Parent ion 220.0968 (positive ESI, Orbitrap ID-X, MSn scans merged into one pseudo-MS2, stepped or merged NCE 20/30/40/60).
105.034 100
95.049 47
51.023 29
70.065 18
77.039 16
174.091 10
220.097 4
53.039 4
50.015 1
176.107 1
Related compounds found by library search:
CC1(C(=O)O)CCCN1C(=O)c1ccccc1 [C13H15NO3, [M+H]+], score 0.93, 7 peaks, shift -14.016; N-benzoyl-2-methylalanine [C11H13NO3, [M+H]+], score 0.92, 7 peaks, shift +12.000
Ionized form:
[M+H]+
Neutral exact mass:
219.0895
Possible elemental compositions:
C12H13NO3 (-0.1 ppm), C10H15F2NS (+0.9 ppm), C6H14N5O2P (+4.6 ppm); 4 CHNOPSFCl formulas within 5 ppm
Give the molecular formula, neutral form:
C12H13NO3
What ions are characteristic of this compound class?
105.034 = benzoyl; 77.039 = phenyl; 70.065 = pyrrolinium (proline/pyrrolidine immonium)
functional_groups:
carboxylic acid; amide; benzene ring; pyrrolidine
Structure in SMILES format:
O=C(O)C1CCCN1C(=O)c1ccccc1
